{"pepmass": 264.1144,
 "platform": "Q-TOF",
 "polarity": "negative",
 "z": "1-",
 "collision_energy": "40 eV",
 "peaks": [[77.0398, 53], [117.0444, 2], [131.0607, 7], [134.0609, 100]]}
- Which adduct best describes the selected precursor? [M-H]-
- Formula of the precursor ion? C16H14N3O-
- Determine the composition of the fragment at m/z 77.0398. C6H5-
- Neutral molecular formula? C16H15N3O
- Identify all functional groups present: amide; benzene ring; imidazole
- Top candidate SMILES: CN(Cc1nc2ccccc2[nH]1)C(=O)c1ccccc1
- Name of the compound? N-[(1H-1,3-benzodiazol-2-yl)methyl]-N-methylbenzamide
